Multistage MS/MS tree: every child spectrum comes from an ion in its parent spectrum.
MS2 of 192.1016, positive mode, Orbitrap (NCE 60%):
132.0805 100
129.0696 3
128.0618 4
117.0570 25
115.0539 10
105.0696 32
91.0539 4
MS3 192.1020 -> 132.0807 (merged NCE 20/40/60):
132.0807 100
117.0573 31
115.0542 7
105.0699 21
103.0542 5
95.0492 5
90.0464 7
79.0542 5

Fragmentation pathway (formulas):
C11H14NO2+ -(C2H4O2)-> C9H10N+
Adduct: [M+H]+
Formula: C11H13NO2
Smiles: O=C(O)CC1NCCc2ccccc21
